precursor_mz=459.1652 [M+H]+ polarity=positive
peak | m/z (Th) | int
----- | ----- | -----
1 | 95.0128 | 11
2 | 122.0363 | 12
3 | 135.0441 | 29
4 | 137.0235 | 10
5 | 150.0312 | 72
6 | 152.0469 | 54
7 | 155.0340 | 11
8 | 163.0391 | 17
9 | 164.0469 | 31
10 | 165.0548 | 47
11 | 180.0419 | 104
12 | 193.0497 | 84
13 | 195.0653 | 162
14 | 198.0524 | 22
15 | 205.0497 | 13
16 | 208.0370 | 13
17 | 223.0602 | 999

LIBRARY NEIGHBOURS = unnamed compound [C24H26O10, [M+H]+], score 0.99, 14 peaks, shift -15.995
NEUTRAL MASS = 458.1577
FORMULA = C24H26O9
CLASS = Benzene and substituted derivatives / Benzophenones
GROUPS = ester, ketone, phenol, methoxy, benzene ring
SMILES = COC(=O)c1cc(OC)cc(OC)c1C(=O)c1c(OC)cc2c(c1O)C1CCCC(C)(O2)O1
INSTRUMENT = Orbitrap ID-X
COLLISION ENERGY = 60% (normalized)
